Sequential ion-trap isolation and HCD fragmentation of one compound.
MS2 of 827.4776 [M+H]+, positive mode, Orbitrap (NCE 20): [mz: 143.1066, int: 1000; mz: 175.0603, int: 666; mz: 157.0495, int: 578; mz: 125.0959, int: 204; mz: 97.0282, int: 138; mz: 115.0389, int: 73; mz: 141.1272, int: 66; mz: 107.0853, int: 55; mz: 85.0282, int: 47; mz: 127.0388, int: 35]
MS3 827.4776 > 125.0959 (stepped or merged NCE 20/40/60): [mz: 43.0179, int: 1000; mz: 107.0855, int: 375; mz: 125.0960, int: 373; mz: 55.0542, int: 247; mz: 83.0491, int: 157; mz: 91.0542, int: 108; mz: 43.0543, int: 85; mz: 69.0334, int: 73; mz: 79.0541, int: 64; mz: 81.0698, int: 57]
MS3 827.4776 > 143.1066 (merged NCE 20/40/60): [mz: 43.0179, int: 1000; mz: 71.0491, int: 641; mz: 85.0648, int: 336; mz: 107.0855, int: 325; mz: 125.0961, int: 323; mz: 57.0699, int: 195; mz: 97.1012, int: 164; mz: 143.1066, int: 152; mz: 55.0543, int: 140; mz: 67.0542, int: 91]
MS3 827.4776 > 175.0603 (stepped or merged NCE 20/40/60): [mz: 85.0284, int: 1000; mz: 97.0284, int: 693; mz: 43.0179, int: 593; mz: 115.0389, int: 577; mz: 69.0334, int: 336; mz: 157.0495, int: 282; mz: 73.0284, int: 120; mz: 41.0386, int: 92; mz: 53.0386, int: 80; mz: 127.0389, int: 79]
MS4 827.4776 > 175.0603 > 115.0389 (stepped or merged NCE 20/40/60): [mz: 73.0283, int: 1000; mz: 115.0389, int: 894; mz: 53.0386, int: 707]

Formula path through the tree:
C43H71O15+ -(C35H58O14)-> C8H13O+
C43H71O15+ -(C35H56O13)-> C8H15O2+
C43H71O15+ -(C36H60O10)-> C7H11O5+ -(C2H4O2)-> C5H7O3+
FORMULA	C43H70O15
CLASS	Steroids and steroid derivatives / Steroidal glycosides
SMILES	CC(=O)OC1C(OC2CCC34CC35CCC3(C)C(C6(C)CCC(C(C)(C)O)O6)C(O)CC3(C)C5CC(OC3OC(CO)C(O)C(O)C3O)C4C2(C)C)OCC(O)C1O
NAME	Astragaloside II
MAIN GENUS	Astragalus
